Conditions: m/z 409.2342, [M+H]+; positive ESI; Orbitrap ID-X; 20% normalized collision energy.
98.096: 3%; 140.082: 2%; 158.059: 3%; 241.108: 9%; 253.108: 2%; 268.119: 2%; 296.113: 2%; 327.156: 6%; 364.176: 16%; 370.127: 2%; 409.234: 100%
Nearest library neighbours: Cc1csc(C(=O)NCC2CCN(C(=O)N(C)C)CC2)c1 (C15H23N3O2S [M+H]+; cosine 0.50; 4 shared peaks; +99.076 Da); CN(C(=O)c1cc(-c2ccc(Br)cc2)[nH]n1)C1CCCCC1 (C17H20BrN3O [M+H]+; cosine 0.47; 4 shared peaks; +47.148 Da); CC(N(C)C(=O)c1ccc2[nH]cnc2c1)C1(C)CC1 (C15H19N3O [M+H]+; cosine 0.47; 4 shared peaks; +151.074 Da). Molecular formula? C22H28N6O2. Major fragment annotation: 364.176 C20H22N5O2+, 327.156 C16H19N6O2+. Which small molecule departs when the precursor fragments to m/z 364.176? C2H7N. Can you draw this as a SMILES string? Cc1cc2nn(CC(=O)N(C)C3CCCCC3)c(=O)n2c(Nc2ccccc2C)n1.
